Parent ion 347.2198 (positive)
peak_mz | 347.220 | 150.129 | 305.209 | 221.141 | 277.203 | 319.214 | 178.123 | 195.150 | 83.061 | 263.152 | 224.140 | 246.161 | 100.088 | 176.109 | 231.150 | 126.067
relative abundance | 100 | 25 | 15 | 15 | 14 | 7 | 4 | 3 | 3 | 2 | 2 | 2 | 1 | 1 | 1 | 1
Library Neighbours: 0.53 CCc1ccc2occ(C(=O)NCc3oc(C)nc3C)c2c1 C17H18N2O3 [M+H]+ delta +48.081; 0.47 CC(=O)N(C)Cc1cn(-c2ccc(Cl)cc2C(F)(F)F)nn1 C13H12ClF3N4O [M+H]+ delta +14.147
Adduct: [M+H]+
Formula: C17H26N6O2
Fragments: 305.209 C15H25N6O+; 83.061 C4H7N2+
Rdbe: 8
Smiles: CC(=O)N(C)CCc1noc(C2CCc3nnn(CC(C)C)c3C2)n1
Instrument: Bruker timsTOF Pro 2
Collision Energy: 20 eV
Ccs: 175.3
